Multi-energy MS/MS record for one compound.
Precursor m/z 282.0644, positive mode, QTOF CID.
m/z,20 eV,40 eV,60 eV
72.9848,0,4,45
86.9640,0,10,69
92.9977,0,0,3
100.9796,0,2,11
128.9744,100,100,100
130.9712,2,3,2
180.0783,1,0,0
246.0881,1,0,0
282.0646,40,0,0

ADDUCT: [M+H]+
FRAGMENTS: 128.9744 C5H2ClO2+, 100.9796 C4H2ClO+, 72.9848 C3H2Cl+
FORMULA: C12H12ClN3O3
SMILES: Cc1noc(C2CCN(C(=O)c3ccoc3Cl)C2)n1
